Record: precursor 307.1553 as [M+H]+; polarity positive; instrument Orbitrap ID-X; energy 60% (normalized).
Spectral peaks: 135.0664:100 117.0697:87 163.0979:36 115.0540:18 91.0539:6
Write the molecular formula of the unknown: C18H18N4O
Fragment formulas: 163.0979 C8H11N4+, 135.0664 C6H7N4+, 117.0697 C9H9+, 115.0540 C9H7+, 91.0539 C7H7+
Compound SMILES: CCn1c(NC(=O)C2Cc3ccccc3C2)nc2cccnc21
